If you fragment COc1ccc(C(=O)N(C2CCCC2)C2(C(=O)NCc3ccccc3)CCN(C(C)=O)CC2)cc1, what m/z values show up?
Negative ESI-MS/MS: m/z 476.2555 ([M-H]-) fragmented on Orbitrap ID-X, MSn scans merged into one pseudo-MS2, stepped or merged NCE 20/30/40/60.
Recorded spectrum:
- intense: 107.0373 / 124.0762 / 198.0916 / 257.1285
- moderate: 41.0030 / 41.9982 / 58.0294 / 80.0502 / 82.0658 / 92.0264 / 97.0654 / 106.0658 / 160.0396 / 201.0657 / 215.1179 / 218.1177 / 326.1872 / 368.1978
- faint: 228.0893 / 258.1234
